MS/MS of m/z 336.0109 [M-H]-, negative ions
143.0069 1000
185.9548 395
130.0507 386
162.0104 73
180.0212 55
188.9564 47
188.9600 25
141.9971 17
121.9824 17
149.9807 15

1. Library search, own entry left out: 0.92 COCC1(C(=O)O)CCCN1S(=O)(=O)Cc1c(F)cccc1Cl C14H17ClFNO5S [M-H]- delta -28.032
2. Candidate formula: C12H13ClFNO5S
3. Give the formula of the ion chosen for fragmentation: C12H12ClFNO5S-
4. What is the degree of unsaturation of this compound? 6
5. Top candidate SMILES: O=C(O)C1COCCN1S(=O)(=O)Cc1c(F)cccc1Cl
6. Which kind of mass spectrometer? Bruker timsTOF Pro 2
7. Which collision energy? 40 eV
8. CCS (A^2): 169.3
